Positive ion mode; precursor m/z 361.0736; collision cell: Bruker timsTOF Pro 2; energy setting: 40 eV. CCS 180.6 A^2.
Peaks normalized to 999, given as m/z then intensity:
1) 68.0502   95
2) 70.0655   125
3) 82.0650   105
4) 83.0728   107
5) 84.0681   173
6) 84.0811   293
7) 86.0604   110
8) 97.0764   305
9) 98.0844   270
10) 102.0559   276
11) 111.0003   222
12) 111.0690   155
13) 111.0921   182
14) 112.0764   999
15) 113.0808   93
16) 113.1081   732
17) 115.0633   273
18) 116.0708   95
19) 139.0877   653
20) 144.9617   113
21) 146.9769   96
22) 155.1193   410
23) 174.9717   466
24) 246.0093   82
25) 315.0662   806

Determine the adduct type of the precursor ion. [M+H]+. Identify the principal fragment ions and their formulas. 315.0662 C14H17Cl2N2O2+, 174.9717 C7H5Cl2O+, 139.0877 C7H11N2O+, 113.1081 C6H13N2+, 112.0764 C6H10NO+. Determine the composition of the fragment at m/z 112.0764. C6H10NO+. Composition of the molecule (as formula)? C15H18Cl2N2O4. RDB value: 7. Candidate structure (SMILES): CC(C(=O)O)N1CCN(C(=O)COc2ccc(Cl)cc2Cl)CC1.
